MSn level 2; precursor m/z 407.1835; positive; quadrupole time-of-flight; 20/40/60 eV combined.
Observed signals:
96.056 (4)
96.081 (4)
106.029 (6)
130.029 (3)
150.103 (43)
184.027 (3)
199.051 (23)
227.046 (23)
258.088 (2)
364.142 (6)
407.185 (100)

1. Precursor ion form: [M+H]+
2. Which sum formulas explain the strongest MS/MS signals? 227.046 C12H7N2O3+; 199.051 C11H7N2O2+; 150.103 C8H12N3+
3. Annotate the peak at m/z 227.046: C12H7N2O3+
4. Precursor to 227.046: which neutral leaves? C9H16N4
5. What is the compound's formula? C21H22N6O3
6. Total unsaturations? 14
7. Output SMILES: Cc1noc2nc(-c3ccco3)cc(C(=O)N(C)Cc3nnc4n3CCCCC4)c12
